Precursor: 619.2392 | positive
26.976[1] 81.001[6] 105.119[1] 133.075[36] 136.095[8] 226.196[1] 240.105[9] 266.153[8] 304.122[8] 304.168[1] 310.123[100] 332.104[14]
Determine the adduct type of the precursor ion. [2M+H]+. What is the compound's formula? C14H19N3O3S. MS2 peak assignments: 133.075 C8H9N2+; 81.001 CH5O2S+. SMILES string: Cc1ccc(-c2noc(NC(C)CCS(C)(=O)=O)n2)cc1. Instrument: Bruker timsTOF Pro 2. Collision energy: stepped 20/40/60 eV. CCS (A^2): 229.2.
